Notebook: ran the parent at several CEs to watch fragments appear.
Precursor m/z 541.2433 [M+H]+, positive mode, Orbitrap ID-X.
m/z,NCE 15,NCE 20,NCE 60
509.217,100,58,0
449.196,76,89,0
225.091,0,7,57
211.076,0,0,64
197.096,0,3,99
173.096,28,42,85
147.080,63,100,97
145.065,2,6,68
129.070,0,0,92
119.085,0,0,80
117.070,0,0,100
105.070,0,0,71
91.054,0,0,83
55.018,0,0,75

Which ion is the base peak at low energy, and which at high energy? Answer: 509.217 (C29H33O8+) and 117.070 (C9H9+), respectively.
Which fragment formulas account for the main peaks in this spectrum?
509.217 C29H33O8+; 449.196 C27H29O6+; 225.091 C15H13O2+; 211.076 C14H11O2+; 197.096 C14H13O+; 173.096 C12H13O+; 147.080 C10H11O+; 145.065 C10H9O+
State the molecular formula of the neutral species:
C30H36O9
What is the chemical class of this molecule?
Triterpenoids
Structural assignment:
CC12C3=C(C)C(c4ccoc4)CC3OC1C(OC(C)=O)C1C(C)(C(=O)OC)C=CC(=O)C1(C)C2CC(=O)OC
Identify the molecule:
Nimbin
Name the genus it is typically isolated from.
Azadirachta
